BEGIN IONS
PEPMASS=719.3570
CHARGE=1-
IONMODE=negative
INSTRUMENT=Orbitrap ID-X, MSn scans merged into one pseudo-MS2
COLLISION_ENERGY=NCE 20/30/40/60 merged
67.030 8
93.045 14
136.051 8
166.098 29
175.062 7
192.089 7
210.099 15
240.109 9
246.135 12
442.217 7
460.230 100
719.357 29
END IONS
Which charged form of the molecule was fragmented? [M-H]-
Elemental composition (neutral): C30H48N12O9
State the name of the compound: HSDVHK-NH2
Canonical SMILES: CC(C)C(NC(=O)C(CC(=O)O)NC(=O)C(CO)NC(=O)C(N)Cc1cnc[nH]1)C(=O)NC(Cc1cnc[nH]1)C(=O)NC(CCCCN)C(N)=O
